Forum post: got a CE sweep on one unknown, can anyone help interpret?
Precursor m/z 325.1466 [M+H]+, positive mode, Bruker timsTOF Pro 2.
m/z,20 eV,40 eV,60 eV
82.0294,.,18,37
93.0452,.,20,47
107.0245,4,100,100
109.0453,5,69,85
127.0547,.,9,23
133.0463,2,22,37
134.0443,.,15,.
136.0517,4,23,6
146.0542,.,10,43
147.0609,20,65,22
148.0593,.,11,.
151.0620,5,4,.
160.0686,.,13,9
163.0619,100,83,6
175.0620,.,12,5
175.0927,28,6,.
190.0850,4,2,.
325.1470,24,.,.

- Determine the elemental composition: C18H17FN4O
- Tentative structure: c1cc(C2N(c3ncnc4onc(C)c34)CC23CCC3)ccc1F
